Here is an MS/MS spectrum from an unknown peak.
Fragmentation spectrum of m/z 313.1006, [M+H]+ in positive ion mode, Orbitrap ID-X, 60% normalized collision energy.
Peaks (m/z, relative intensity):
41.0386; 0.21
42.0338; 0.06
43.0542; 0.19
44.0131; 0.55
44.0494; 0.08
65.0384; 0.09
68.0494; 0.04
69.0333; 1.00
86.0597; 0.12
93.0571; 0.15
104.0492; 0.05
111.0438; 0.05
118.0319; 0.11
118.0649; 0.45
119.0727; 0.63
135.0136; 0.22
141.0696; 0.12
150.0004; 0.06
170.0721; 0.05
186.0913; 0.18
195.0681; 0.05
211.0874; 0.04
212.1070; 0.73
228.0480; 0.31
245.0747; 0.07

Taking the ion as [M+H]+, the neutral mass is 313.1006 - 1.0073 = 312.0933 Da.
Formula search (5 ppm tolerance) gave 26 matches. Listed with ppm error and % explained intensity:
C8H18FN6O2PS -0.1 ppm, 98%
C17H16N2O2S +0.2 ppm, 100%
C9H18ClFN6OS -0.7 ppm, 88%
C14H17FN2O3S -3.4 ppm, 94%
C14H14F2N2O4 +3.7 ppm, 86%
Preferred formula C17H16N2O2S -- +0.2 ppm, RDBE 11, strongest fragment support.
Interpreting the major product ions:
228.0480 C13H10NOS+, loss of C4H7NO
212.1070 C14H14NO+, loss of C3H3NOS
135.0136 C7H5NS+, loss of C10H12NO2
119.0727 C8H9N+, loss of C9H8NO2S
118.0649 C8H8N+, loss of C9H9NO2S
69.0333 C4H5O+, loss of C13H12N2OS
44.0131 CH2NO+, loss of C16H15NOS
Conclusion: 6-methyl-1-(4-phenoxyphenyl)-2-thioxotetrahydro-4(1H)-pyrimidinone, C17H16N2O2S, c1cc(N2C(=S)NC(=O)CC2C)ccc1Oc1ccccc1.
